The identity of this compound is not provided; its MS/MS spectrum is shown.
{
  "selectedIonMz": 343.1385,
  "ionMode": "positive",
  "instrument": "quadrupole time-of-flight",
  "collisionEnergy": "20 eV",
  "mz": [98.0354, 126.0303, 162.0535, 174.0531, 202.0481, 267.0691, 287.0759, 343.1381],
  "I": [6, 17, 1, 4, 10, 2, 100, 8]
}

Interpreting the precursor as [M+H]+ gives M = 343.1385 - 1.0073, i.e. 342.1312 Da.
Entry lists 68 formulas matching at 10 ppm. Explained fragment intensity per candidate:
C10H15FN10O3 -0.1 ppm, 100%
C8H17F3N10S +0.5 ppm, 100%
C15H17F3N4O2 +2.5 ppm, 100%
C15H25F3OS2 +3.9 ppm, 100%
Equally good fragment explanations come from C15H17F3N4O2 and C10H15FN10O3. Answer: C15H17F3N4O2, with +2.5 ppm error and RDBE 8.
Explained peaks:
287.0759 C11H10F3N4O2+, loss of butene (C4H8)
202.0481 C9H7F3NO+, loss of C6H11N3O
174.0531 C8H7F3N+, loss of C7H11N3O2
126.0303 C4H4N3O2+, loss of C11H14F3N
98.0354 C3H4N3O+, loss of C12H14F3NO
Match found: C15H17F3N4O2 / CC(C)(C)n1ncn(CC(=O)Nc2ccc(C(F)(F)F)cc2)c1=O
